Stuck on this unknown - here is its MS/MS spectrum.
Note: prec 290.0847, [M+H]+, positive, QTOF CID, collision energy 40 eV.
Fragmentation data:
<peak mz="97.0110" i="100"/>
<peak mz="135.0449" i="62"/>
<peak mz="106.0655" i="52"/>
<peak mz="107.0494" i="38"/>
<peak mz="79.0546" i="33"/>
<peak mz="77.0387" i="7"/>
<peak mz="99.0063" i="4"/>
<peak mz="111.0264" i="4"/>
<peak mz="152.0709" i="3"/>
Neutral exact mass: 289.0773. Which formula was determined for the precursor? C15H16NO3S+. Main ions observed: 135.0449 C8H7O2+, 106.0655 C7H8N+, 97.0110 C5H5S+. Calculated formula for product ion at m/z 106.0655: C7H8N+. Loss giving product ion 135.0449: C7H9NOS. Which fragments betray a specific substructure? 77.0387 = phenyl. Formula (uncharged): C15H15NO3S. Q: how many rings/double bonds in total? 9. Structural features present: carboxylic acid, amide, benzene ring, thiophene. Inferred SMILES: O=C(CCc1cccs1)NC(C(=O)O)c1ccccc1.
